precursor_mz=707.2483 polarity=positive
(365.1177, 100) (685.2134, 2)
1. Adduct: [2M+Na]+
2. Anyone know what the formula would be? C15H17F3N4O2
3. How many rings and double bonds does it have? 8
4. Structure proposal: Cc1ocnc1C(=O)N(C)CC1CCc2nc(C(F)(F)F)cn2C1
5. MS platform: Bruker timsTOF Pro 2
6. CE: 20 eV
7. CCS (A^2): 234.7
